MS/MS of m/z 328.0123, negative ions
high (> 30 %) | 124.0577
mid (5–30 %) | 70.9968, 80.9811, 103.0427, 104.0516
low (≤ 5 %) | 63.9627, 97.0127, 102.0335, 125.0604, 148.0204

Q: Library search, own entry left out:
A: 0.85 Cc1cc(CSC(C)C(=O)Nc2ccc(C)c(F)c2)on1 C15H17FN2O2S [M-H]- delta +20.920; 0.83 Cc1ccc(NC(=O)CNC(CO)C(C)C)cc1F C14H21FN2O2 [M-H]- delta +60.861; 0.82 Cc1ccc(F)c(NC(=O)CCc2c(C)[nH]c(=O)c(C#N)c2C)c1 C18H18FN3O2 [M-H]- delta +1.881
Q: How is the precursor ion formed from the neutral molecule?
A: [M-H]-
Q: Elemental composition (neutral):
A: C13H12FNO4S2
Q: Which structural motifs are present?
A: carboxylic acid, aniline nitrogen, sulfonamide, benzene ring, thiophene, aryl fluoride
Q: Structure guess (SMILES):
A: Cc1ccc(NS(=O)(=O)c2cc(C)c(C(=O)O)s2)c(F)c1
Q: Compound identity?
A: 5-[(2-fluoro-4-methylphenyl)sulfamoyl]-3-methylthiophene-2-carboxylic acid
Q: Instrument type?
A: Bruker timsTOF Pro 2
Q: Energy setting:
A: 60 eV
Q: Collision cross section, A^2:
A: 168.7
